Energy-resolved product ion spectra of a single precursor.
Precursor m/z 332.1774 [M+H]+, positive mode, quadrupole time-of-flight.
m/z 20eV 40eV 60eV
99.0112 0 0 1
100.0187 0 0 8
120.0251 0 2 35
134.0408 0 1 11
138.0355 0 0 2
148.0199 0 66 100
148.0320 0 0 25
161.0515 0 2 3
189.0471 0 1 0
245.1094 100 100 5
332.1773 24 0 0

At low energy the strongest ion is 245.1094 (C14H14FN2O+), but at high energy 148.0199 (C8H3FNO+) outgrows it.
Q: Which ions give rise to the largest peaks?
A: 245.1094 C14H14FN2O+, 148.0199 C8H3FNO+, 134.0408 C8H5FN+, 120.0251 C7H3FN+
Q: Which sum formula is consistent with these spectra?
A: C18H22FN3O2
Q: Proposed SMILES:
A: N#Cc1cc(C(=O)N2CCCCC2CN2CCOCC2)ccc1F
